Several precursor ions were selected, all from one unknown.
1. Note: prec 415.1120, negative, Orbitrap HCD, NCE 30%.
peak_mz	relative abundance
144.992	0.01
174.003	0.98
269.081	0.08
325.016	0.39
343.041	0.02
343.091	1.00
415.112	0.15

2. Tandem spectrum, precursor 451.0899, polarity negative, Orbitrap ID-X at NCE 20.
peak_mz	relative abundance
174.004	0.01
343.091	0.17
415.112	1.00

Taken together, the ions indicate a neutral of 416.1193 from 415.1120 as [M-H]-, 416.1205 from 451.0899 as [M+Cl]-.
- Formula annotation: C21H21FN2O4S
- Annotated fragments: from the [M-H]- precursor, 174.003 C6H5FNO2S-
- Candidate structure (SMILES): C(=O)(O)CCn1c2c(c3ccccc31)CC(NS(=O)(=O)c1ccc(F)cc1)CC2
- Compound: Ramatroban
